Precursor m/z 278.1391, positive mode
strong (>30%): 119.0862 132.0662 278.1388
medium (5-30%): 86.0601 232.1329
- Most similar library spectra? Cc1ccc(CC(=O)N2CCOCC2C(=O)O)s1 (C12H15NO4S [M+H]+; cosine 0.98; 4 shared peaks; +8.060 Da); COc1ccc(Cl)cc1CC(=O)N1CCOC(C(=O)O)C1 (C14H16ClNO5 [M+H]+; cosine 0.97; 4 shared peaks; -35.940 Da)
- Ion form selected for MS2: [M+H]+
- Deduce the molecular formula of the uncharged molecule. C15H19NO4
- Substructure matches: carboxylic acid, amide, benzene ring, morpholine
- Proposed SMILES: Cc1ccc(C)c(CC(=O)N2CCOC(C(=O)O)C2)c1
- Which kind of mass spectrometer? Bruker timsTOF Pro 2
- CE: 20 eV
- CCS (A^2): 162.3
